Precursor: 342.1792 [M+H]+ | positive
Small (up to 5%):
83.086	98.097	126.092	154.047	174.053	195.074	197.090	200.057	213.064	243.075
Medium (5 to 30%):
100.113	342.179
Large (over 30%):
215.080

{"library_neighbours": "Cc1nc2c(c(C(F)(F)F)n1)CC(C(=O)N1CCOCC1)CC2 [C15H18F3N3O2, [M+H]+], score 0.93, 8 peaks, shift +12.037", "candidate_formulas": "C13H28ClN3O5 (+0.5 ppm), C17H22F3N3O (+1.3 ppm), C14H32ClN3S2 (-2.0 ppm), C14H29ClFN3OS (+4.5 ppm), C16H24FN3O4 (-9.3 ppm); 41 CHNOPSFCl formulas within 10 ppm", "formula": "C17H22F3N3O", "fragments": "215.080 C10H10F3N2+, 213.064 C10H8F3N2+, 126.092 C7H12NO+, 100.113 C6H14N+", "smiles": "Cc1nc2c(c(C(F)(F)F)n1)CC(C(=O)N1C(C)CCC1C)CC2", "name": "6-(2,5-dimethylpyrrolidine-1-carbonyl)-2-methyl-4-(trifluoromethyl)-5,6,7,8-tetrahydroquinazoline", "instrument": "Bruker timsTOF Pro 2", "collision_energy": "40 eV", "ccs": "177.2"}
